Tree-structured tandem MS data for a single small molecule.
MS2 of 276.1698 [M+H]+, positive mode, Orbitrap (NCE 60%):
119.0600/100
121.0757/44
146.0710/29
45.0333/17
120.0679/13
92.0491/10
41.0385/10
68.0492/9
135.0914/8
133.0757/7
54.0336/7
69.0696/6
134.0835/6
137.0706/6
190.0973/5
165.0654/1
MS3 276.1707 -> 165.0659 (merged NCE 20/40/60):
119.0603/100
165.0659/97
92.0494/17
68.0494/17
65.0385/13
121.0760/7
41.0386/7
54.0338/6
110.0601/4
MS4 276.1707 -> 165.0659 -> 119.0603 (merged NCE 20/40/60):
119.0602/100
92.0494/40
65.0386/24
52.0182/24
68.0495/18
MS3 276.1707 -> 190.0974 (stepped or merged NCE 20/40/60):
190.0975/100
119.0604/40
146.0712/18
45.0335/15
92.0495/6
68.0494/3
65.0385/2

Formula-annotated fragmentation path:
C15H22N3O2+ -(C5H10O)-> C10H12N3O+
FORMULA	C15H21N3O2
SMILES	CCC1(C)COCCN1C(=O)c1ccnc(C2CC2)n1
